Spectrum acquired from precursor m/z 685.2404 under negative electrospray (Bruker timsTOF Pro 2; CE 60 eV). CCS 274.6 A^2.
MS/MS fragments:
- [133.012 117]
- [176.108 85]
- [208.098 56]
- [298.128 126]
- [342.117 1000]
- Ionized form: [2M-H]-
- Formula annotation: C19H21NO3S
- Assign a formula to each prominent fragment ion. 342.117 C19H20NO3S-, 298.128 C18H20NOS-, 133.012 C8H5S-
- What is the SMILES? CC(NC(=O)C12CCC(C(=O)O)(CC1)C2)c1cc2ccccc2s1
